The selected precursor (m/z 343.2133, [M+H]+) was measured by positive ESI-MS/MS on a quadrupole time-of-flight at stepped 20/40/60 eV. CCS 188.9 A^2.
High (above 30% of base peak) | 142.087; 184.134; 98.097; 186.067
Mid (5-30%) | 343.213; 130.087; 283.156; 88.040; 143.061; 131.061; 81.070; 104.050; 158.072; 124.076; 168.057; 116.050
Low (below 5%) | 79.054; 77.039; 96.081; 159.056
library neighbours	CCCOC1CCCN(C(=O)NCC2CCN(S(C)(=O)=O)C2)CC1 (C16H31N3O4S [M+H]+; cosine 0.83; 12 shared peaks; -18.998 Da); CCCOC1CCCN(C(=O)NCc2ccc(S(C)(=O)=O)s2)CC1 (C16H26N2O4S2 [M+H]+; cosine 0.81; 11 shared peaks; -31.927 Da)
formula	C19H26N4O2
fragments	184.134 C10H18NO2+; 142.087 C7H12NO2+; 98.097 C6H12N+
smiles	CCCOC1CCCN(C(=O)Nc2cnn(-c3ccccc3)c2)CC1
